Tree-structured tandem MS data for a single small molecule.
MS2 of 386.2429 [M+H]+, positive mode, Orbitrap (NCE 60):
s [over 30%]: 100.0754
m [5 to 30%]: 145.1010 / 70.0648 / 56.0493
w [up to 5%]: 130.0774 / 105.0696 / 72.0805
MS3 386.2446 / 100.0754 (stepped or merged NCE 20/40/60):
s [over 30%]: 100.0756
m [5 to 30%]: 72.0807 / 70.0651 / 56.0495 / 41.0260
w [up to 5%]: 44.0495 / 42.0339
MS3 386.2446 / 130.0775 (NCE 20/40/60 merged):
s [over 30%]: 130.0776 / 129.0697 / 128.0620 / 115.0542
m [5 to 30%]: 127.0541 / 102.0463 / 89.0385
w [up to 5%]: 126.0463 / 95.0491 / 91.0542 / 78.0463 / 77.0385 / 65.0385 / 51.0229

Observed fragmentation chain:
C22H32N3O3+, minus C17H22N2O2 gives C5H10NO+
C22H32N3O3+, minus C12H22N3O3 gives C10H10+
{"formula": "C22H31N3O3", "smiles": "Cc1cc(C)cc(C2(C(=O)N3CCN(C(=O)CN4CCOCC4)CC3)CC2)c1"}
